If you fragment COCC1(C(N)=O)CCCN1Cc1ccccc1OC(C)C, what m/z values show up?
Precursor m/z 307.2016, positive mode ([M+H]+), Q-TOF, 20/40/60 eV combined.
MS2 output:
major:
107.0494	149.0968
moderate:
77.0386	79.0543	307.2023
minor:
91.0543	109.0619	121.0650	262.1810
